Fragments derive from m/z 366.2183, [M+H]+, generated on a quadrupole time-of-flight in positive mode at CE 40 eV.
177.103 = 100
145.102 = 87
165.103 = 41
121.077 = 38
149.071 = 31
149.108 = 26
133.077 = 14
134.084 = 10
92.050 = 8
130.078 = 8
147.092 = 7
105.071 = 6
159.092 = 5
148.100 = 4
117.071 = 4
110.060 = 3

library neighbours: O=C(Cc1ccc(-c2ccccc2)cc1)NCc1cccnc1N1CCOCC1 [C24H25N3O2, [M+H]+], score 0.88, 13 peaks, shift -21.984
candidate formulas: C17H30F3N3S (-0.6 ppm), C22H27N3O2 (+1.9 ppm), C21H32ClNO2 (-3.1 ppm), C18H33ClFNO3 (-6.2 ppm), C18H23N9 (+9.3 ppm); 35 CHNOPSFCl formulas within 10 ppm
formula: C22H27N3O2
smiles: Cc1cc(C)cc(C2(C(=O)NCc3cccnc3N3CCOCC3)CC2)c1
